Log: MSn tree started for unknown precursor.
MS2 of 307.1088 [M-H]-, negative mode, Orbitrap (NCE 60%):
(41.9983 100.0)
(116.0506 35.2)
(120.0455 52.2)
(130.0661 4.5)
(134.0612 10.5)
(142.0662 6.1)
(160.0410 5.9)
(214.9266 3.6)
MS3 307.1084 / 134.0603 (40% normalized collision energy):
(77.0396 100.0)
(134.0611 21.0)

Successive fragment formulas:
C18H15N2O3-, minus C10H7NO2 gives C8H8NO-
- State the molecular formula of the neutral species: C18H16N2O3
- State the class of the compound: Benzenoids > Benzene and substituted derivatives
- Propose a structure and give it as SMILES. c1cccc(C(=O)NC(Cc2c[nH]c3ccccc23)C(=O)O)c1
- Which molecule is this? N-benzoyltryptophan
